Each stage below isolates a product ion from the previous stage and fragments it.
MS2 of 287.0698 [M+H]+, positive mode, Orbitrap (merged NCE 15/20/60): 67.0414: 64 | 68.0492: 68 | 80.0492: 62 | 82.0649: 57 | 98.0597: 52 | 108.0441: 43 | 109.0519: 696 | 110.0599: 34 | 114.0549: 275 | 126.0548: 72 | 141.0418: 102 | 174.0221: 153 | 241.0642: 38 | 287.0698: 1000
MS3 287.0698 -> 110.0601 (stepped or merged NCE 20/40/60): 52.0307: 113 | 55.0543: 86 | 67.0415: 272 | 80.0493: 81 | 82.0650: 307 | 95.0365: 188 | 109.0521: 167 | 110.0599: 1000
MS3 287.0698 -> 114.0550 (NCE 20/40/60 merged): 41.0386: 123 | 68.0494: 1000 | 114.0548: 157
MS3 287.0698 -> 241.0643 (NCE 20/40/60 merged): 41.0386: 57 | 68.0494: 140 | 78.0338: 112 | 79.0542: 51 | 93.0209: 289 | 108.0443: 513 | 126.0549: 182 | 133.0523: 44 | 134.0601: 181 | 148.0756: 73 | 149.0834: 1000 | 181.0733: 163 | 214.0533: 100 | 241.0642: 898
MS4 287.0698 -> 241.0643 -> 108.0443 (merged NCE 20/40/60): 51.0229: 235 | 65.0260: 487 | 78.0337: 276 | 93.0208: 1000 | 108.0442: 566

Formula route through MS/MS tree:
C11H15N2O5S+ -(C5H7NO4S)-> C6H8NO+
C11H15N2O5S+ -(C6H7NO3S)-> C5H8NO2+
C11H15N2O5S+ -(CH2O2)-> C10H13N2O3S+ -(C4H7NO2S)-> C6H6NO+
- Anyone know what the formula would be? C11H14N2O5S
- What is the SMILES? C=CCN(CC(=O)O)S(=O)(=O)c1cncc(OC)c1
